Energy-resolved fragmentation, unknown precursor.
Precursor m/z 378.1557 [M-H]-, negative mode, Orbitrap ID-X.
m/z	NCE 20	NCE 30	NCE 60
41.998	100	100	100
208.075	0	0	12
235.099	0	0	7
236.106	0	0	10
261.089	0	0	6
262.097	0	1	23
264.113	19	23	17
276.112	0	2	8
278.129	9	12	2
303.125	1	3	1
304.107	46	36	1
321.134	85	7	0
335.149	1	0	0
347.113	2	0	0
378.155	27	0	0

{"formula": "C20H21N5O3", "smiles": "c1(-c2cccc(C)c2)cc2n(CC(=O)NC(=O)NC)c3c(c(=O)n2n1)CCC3"}
